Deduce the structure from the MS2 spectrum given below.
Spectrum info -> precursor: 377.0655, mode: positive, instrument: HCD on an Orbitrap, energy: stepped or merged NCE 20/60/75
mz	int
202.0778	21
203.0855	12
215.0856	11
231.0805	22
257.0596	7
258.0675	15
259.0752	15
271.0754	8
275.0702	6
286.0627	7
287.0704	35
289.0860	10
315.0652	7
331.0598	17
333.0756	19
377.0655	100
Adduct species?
[M+H]+
What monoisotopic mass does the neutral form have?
376.0583
Formula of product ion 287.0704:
C19H11O3+
Formula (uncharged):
C21H12O7
Sum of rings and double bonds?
16
Top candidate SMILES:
O=C(O)c1ccc2c(c1)C1(OC2=O)c2ccc(O)cc2Oc2cc(O)ccc21
Identify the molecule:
6-Carboxyfluorescein
